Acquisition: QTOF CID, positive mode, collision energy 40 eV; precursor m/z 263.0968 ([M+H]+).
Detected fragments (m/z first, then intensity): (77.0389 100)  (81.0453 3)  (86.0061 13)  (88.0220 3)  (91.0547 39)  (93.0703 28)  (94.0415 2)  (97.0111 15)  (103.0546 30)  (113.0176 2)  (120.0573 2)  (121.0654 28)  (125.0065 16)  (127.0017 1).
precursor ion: C12H15N4OS+
formula: C12H14N4OS
rdbe: 8
smiles: c1ccc(OCCSc2nnnn2C2CC2)cc1
name: 1-cyclopropyl-5-[(2-phenoxyethyl)sulfanyl]-1H-1,2,3,4-tetrazole
